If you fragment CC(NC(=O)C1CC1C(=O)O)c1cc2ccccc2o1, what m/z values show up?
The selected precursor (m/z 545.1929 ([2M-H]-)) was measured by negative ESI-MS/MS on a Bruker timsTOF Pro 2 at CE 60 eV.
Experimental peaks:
(93.036,5) = C6H5O-
(109.017,3) = C5H3NO2-
(110.024,6)
(117.035,55) = C8H5O-
(119.053,8) = C8H7O-
(122.063,2) = C7H8NO-
(143.051,6) = C10H7O-
(160.076,11)
(187.064,7)
(228.102,100)
(254.082,2)
(272.093,31)
